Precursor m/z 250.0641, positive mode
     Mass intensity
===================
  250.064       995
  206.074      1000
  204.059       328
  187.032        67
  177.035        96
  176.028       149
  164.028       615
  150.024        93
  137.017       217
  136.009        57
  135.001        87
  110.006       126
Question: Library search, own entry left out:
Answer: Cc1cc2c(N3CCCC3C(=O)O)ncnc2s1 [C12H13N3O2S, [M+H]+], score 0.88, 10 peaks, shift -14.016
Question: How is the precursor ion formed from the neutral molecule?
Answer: [M+H]+
Question: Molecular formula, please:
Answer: C11H11N3O2S
Question: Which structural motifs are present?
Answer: carboxylic acid, pyrrolidine, thiophene, pyrimidine
Question: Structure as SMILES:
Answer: O=C(O)C1CCCN1c1ncnc2sccc12
Question: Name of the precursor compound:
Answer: 1-{thieno[2,3-d]pyrimidin-4-yl}pyrrolidine-2-carboxylic acid
Question: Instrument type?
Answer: Orbitrap ID-X, MSn scans merged into one pseudo-MS2
Question: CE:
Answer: NCE 20/40/45/60 merged
